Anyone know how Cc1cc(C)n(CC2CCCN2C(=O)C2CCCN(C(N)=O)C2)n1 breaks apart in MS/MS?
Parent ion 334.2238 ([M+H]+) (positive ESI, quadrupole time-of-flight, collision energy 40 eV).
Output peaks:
```
  82.0650 6 <C5H8N+>
  84.0810 100 <C5H10N+>
  128.0702 6
  152.1079 61 <C9H14NO+>
  195.1500 23 <C11H19N2O+>
  206.1298 56 <C11H16N3O+>
  221.1285 25 <C12H17N2O2+>
  317.1984 6 <C17H25N4O2+>
```
CCS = 177.6
